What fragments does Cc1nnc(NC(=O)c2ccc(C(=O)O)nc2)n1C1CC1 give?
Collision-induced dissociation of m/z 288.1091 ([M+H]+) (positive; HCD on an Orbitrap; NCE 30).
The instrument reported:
106.0286   0.348 (C6H4NO+) / 165.0771   0.306 (C7H9N4O+) / 226.1089   0.079 (C12H12N5+) / 242.1037   1.000 (C12H12N5O+) / 244.1194   0.337 (C12H14N5O+) / 260.1143   0.229 (C12H14N5O2+) /
288.1095   0.060 (C13H14N5O3+)
